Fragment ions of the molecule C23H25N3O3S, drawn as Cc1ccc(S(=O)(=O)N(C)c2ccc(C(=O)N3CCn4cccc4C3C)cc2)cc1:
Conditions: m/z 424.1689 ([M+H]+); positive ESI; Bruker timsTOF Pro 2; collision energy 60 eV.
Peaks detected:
91.0548:29% (C7H7+); 104.0498:13% (C7H6N+); 105.0577:75% (C7H7N+); 120.0808:4% (C8H10N+); 132.0448:100% (C8H6NO+); 139.0215:5% (C7H7OS+); 175.0870:21% (C10H11N2O+); 288.0691:3% (C15H14NO3S+)
CCS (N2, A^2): 208.7
